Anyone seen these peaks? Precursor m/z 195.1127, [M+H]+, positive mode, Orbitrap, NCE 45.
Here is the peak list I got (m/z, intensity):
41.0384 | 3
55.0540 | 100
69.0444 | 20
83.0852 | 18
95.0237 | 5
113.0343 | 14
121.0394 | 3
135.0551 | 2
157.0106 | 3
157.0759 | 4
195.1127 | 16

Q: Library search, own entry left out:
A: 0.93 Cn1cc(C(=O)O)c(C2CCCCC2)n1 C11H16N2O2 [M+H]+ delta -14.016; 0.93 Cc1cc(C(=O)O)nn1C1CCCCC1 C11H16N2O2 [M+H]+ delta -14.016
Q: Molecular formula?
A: C10H14N2O2
Q: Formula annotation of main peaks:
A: 113.0343 C4H5N2O2+, 95.0237 C4H3N2O+, 83.0852 C6H11+, 69.0444 C3H5N2+, 55.0540 C4H7+
Q: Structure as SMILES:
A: O=C(O)c1cn[nH]c1C1CCCCC1
